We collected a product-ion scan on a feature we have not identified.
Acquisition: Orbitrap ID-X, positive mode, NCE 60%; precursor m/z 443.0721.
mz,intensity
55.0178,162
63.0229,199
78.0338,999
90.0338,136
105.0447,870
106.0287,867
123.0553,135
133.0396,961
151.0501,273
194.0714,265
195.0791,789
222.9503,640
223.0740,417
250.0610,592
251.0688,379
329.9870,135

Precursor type [M+H]+; M(neutral) = 443.0721 - 1.0073 = 442.0648 Da.
Elemental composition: C20H19BrN4O3, +1.7 ppm, RDBE 13.
Diagnostic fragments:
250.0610 C14H8N3O2+, loss of C6H12BrNO
222.9503 C8H4BrN2O+, loss of C12H16N2O2
195.0791 C12H9N3+, loss of C8H11BrNO3
133.0396 C7H5N2O+, loss of C13H15BrN2O2
106.0287 C6H4NO+, loss of C14H16BrN3O2
105.0447 C6H5N2+, loss of C14H15BrN2O3
78.0338 C5H4N+, loss of C15H16BrN3O3
Formula C20H19BrN4O3 - structure O=C(Cn1cc(-c2nc(-c3cccc(Br)c3)no2)ccc1=O)NC1CCCC1.
